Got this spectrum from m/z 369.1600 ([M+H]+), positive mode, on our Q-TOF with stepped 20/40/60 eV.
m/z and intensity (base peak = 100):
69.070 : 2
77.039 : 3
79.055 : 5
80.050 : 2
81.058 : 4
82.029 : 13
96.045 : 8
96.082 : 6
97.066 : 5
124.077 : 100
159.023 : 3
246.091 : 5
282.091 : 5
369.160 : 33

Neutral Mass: 368.1518
Precursor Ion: C16H25N4O4S+
Formula: C16H24N4O4S
Smiles: Cc1nn(Cc2ncoc2C(C)C)c(C)c1S(=O)(=O)N1CCOCC1
